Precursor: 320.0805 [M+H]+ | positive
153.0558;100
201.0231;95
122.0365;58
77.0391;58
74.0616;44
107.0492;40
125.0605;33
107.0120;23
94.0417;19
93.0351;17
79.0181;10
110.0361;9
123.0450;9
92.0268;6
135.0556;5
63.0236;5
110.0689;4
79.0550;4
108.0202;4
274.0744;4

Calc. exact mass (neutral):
319.0726
Formula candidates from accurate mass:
C10H17ClF3N3OS (-0.2 ppm), C8H13F4N5O2S (+1.9 ppm), C12H17NO7S (+2.0 ppm), C11H7F2N9O (-2.9 ppm), C12H15ClF5NO (-9.4 ppm); 70 CHNOPSFCl formulas within 10 ppm
Write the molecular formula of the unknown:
C12H17NO7S
Key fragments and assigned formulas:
201.0231 C8H9O4S+; 122.0365 C7H6O2+; 77.0391 C6H5+
Inferred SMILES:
O=S(=O)(NC(COC)C(=O)O)c1ccc(OC)cc1OC
Any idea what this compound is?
2-(2,4-dimethoxybenzenesulfonamido)-3-methoxypropanoic acid
Which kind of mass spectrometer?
Bruker timsTOF Pro 2
Collision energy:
stepped 20/40/60 eV
CCS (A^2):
233.6
